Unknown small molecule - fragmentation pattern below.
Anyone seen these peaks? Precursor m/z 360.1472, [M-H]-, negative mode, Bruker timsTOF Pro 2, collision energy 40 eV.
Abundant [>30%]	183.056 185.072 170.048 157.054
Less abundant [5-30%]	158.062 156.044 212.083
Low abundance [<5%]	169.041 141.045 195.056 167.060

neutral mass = 361.1539
precursor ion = C20H18N5O2-
fragments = 185.072 C11H9N2O-; 183.056 C11H7N2O-; 158.062 C10H8NO-; 157.054 C8H5N4-; 156.044 C10H6NO-
formula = C20H19N5O2
rdbe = 14
groups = amide; lactam; nitrile; benzene ring; pyrrolidine; alkyne
smiles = C(=O)(CCC1(CCC#C)N=N1)N1CC(C#N)C2(C1)C(=O)Nc1ccccc12
